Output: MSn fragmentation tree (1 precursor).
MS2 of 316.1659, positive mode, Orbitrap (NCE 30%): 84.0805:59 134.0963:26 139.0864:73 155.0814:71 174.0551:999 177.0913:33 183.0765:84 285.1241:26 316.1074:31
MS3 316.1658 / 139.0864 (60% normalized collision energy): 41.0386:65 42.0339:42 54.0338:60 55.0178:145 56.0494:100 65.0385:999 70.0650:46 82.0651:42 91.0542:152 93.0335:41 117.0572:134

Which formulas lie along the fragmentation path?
C17H22N3O3+, minus C10H11NO2 gives C7H11N2O+
adduct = [M+H]+
formula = C17H21N3O3
smiles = CNC(=O)C1CCCCN1C(=O)CCc1nc2ccccc2o1
